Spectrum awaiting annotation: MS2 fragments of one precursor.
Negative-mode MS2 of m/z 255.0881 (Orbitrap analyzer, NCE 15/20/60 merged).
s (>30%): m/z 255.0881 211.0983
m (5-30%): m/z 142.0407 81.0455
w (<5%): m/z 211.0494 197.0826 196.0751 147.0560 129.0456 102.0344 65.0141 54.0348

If [M-H]- is correct, the neutral compound is 255.0881 + 1.0073 = 256.0954 Da.
Got 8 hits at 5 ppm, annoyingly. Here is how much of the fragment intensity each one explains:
C8H13ClN8 +0.8 ppm, 24%
C9H17FO7 -1.8 ppm, 72%
C13H12N4O2 -2.5 ppm, 99%
Note: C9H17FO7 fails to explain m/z 81.0455, but C13H12N4O2 accounts for it as C4H5N2-.
Fragments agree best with C13H12N4O2, which has 10 rings plus double bonds and a -2.5 ppm error.
Product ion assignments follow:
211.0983 C12H11N4-, loss of carbon dioxide (CO2)
81.0455 C4H5N2-, loss of C9H6N2O2
Bond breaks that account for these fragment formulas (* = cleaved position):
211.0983 *Cn1c(-c2ccn(C)n2)nc2ccccc21
81.0455 *c1ccn(C)n1
Best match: Cn1ccc(-c2nc3ccccc3n2CC(=O)O)n1 [C13H12N4O2]
